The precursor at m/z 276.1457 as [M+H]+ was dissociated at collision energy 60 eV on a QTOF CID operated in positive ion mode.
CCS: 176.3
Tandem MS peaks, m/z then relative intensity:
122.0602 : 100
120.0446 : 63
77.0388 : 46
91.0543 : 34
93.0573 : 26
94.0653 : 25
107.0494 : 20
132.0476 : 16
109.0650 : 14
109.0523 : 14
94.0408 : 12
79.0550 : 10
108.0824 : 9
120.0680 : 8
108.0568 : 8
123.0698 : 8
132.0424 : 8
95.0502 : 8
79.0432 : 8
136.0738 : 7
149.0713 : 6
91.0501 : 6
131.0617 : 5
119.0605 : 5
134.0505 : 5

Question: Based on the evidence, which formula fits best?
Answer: C13H17N5O2
Question: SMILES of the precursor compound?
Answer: C(C(=O)Nc1ccc(OCCC)cc1C)n1cnnn1
